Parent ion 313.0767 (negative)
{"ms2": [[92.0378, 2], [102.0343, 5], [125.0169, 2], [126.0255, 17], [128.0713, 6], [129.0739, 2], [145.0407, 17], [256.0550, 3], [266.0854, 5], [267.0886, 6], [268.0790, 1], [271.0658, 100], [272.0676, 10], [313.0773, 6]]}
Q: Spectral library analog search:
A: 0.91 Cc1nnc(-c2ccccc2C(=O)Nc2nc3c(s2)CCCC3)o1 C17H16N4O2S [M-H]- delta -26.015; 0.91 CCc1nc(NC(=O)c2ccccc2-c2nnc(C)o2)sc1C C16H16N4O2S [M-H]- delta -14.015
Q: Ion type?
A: [M-H]-
Q: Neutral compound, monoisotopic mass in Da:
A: 314.0837
Q: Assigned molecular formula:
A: C15H14N4O2S
Q: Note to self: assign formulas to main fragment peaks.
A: 271.0658 C13H11N4OS-; 145.0407 C8H5N2O-; 126.0255 C5H6N2S-
Q: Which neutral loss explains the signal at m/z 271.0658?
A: C2H2O
Q: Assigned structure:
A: Cc1nnc(-c2ccccc2C(=O)Nc2nc(C)c(C)s2)o1
Q: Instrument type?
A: Bruker timsTOF Pro 2
Q: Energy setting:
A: stepped 20/40/60 eV
Q: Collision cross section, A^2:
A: 244.7
